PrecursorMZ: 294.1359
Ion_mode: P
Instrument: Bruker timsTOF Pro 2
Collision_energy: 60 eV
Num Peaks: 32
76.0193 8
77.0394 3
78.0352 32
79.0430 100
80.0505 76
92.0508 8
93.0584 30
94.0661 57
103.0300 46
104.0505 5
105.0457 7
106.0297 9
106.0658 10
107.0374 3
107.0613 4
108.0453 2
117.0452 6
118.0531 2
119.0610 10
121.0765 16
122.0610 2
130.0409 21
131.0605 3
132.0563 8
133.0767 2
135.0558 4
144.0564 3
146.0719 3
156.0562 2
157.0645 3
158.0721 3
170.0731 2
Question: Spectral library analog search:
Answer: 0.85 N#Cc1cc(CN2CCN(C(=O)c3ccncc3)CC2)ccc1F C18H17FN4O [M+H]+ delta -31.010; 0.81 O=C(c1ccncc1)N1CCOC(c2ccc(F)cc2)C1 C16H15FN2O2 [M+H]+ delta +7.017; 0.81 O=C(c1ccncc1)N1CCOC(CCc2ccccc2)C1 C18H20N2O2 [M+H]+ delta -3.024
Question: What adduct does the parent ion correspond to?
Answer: [M+H]+
Question: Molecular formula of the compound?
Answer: C16H15N5O
Question: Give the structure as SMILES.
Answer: N#Cc1ccc(N2CCN(C(=O)c3ccncc3)CC2)cn1
